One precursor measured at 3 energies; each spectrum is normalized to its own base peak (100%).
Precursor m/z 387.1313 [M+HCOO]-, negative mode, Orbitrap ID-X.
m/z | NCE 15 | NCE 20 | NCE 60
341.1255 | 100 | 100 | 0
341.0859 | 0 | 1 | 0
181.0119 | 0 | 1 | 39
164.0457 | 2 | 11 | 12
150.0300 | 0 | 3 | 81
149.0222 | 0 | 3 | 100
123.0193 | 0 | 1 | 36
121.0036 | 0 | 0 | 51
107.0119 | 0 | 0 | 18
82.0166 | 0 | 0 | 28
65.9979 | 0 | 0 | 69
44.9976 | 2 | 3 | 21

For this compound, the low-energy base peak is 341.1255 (C17H17N4O4-) and the high-energy base peak is 149.0222 (C6H3N3O2-).
formula	C17H18N4O4
smiles	CCOc1ccc(CNC(=O)Cn2cnc3onc(C)c3c2=O)cc1
name	N-[(4-ETHOXYPHENYL)METHYL]-2-{3-METHYL-4-OXO-4H,5H-[1,2]OXAZOLO[5,4-D]PYRIMIDIN-5-YL}ACETAMIDE
